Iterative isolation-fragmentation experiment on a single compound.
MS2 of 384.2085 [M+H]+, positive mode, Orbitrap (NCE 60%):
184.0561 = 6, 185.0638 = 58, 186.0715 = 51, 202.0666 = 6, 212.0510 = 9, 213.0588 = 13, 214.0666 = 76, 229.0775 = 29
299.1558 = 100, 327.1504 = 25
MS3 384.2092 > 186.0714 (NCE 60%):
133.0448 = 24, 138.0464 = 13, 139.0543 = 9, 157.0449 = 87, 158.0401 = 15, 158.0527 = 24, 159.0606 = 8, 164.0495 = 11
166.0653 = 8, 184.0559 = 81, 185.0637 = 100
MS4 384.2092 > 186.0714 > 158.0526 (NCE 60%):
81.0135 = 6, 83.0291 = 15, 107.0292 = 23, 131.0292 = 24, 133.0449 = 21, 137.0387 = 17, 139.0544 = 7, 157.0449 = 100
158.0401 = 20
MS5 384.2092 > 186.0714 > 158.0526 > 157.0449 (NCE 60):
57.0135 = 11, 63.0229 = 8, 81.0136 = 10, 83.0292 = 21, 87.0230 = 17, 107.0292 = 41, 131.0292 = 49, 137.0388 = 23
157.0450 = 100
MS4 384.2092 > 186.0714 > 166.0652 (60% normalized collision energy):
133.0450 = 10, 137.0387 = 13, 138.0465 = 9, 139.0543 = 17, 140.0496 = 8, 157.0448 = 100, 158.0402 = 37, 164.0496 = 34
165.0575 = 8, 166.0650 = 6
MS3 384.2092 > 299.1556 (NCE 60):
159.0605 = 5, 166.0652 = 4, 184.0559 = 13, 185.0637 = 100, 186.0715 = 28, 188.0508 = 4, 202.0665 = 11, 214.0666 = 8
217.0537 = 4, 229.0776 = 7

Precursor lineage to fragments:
C22H27FN3O2+ -(C10H18N2O2)-> C12H9FN+ -(CH2N)-> C11H7F+ -(H)-> C11H6F+
C22H27FN3O2+ -(C10H18N2O2)-> C12H9FN+ -(FH)-> C12H8N+
C22H27FN3O2+ -(C4H7NO)-> C18H20FN2O+
- Determine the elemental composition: C22H26FN3O2
- What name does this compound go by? Losmapimod
- Compound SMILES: CC(C)(C)CNC(=O)c1ccc(-c2cc(C(=O)NC3CC3)cc(F)c2C)nc1
